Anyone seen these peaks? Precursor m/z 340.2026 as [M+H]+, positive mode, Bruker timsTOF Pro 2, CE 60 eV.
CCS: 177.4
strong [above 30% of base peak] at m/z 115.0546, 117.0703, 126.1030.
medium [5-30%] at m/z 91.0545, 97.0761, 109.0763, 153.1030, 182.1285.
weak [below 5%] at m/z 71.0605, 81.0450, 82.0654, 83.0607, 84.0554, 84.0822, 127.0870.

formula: C20H25N3O2
groups: amide; benzene ring; piperidine
smiles: c1cccc2c1C(CC(=O)N1CCCC(c3noc(CC)n3)C1)CC2
